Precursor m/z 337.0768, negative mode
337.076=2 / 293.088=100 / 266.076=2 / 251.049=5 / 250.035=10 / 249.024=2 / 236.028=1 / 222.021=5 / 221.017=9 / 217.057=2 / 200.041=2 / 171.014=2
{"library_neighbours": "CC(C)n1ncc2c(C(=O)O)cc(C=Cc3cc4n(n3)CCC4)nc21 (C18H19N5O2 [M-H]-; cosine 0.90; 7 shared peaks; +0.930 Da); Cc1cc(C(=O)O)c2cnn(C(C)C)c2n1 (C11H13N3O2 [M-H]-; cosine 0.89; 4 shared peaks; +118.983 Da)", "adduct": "[M-H]-", "formula": "C17H14N4O2S", "neutral_losses": "CO2 (carbon dioxide) to 293.088", "smiles": "CC(C)n1ncc2c(C(=O)O)cc(C=Cc3cc(C#N)cs3)nc21", "instrument": "Bruker timsTOF Pro 2", "collision_energy": "20/40/60 eV combined", "ccs": "192.3"}
